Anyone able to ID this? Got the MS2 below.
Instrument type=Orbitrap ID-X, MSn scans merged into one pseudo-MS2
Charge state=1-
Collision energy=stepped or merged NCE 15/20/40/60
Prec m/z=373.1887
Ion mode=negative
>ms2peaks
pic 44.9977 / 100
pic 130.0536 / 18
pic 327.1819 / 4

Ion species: [M+HCOO]-. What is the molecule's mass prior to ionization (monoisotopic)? 328.1899. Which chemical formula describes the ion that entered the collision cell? C19H25N4O4-. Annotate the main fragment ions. 327.1819 C18H23N4O2-, 130.0536 C8H6N2-. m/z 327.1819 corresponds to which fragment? C18H23N4O2-. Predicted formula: C18H24N4O2. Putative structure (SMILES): CCn1cc(NC(=O)NCCCN2CCCC2=O)c2ccccc21.
